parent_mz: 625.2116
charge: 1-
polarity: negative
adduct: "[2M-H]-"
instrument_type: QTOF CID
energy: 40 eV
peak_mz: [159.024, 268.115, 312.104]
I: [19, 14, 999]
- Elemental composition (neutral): C13H19N3O4S
- Structure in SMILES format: Cc1cnn(C)c1S(=O)(=O)N1CCC2(CC1)CC2C(=O)O
